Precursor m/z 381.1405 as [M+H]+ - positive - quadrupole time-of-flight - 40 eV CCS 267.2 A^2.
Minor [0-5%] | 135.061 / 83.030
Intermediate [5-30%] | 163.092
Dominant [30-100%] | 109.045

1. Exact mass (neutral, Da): 380.1318
2. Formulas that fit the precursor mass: C27H21Cl (+0.1 ppm), C14H28ClF2O5P (+0.3 ppm), C17H18F6N2O (+2.3 ppm), C17H21FN4O3S (+3.6 ppm), C12H22ClFN8OS (+5.9 ppm); 127 CHNOPSFCl formulas within 10 ppm
3. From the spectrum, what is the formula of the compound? C17H21FN4O3S
4. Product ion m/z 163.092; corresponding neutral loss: C6H10N4O3S
5. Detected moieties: amide; sulfonamide; benzene ring; pyrazole; aryl fluoride
6. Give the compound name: N-[cyclobutyl(4-fluorophenyl)methyl]-3-(4-sulfamoyl-1H-pyrazol-1-yl)propanamide
7. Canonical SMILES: NS(=O)(=O)c1cnn(CCC(=O)NC(c2ccc(F)cc2)C2CCC2)c1
